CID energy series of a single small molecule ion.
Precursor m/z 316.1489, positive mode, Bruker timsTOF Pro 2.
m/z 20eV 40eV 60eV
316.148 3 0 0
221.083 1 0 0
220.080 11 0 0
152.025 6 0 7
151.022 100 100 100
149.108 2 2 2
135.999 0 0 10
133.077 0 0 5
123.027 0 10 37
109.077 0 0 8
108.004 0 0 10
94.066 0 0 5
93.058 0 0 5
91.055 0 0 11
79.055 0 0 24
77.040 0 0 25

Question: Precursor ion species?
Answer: [M+H]+
Question: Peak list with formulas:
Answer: 220.080 C12H14NOS+, 151.022 C8H7OS+, 123.027 C7H7S+, 79.055 C6H7+, 77.040 C6H5+
Question: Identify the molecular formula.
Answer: C17H21N3OS
Question: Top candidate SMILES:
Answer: CSc1ccccc1C(=O)N1CCCC1c1c(C)n[nH]c1C
